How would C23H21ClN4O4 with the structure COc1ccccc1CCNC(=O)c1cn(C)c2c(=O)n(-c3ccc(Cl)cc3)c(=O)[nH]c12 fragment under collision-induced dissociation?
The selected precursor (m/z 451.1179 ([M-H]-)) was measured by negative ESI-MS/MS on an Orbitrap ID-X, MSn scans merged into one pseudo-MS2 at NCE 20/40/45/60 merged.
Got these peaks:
<41.998, 0.183> = CNO- / <93.046, 0.042> / <95.061, 0.091> / <106.017, 0.042> / <106.042, 0.230> / <119.050, 0.047> = C8H7O- / <120.057, 0.044> = C6H6N3- / <121.041, 0.274> / <121.066, 0.049> = C8H9O- / <136.051, 0.097> = C6H6N3O- / <138.067, 0.213> = C6H8N3O- / <149.023, 0.262> / <164.046, 0.360> = C7H6N3O2- / <272.140, 0.120> / <274.039, 1.000> = C13H9ClN3O2- / <283.096, 0.165> / <298.119, 0.119> / <304.014, 0.041> / <317.044, 0.230> = C14H10ClN4O3- / <451.118, 0.640> = C23H20ClN4O4-
